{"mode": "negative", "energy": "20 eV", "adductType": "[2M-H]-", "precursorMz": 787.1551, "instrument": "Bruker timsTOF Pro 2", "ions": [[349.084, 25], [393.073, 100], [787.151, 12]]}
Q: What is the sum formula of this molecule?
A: C15H17F3N2O5S
